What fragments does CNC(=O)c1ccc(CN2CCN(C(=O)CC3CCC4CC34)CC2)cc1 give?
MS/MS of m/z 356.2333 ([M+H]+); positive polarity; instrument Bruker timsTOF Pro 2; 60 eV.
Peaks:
120.0812 = 100 C8H10N+ | 91.0541 = 8 C7H7+ | 148.0766 = 7 C9H10NO+ | 118.0418 = 6 | 107.0496 = 6 C7H7O+ | 95.0856 = 5 C7H11+ | 90.0464 = 5 C7H6+ | 77.0386 = 4 C6H5+ | 119.0741 = 3 C8H9N+ | 67.0545 = 2 C5H7+ | 105.0695 = 2 C8H9+ | 79.0543 = 2 C6H7+
Ion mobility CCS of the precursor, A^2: 198.1
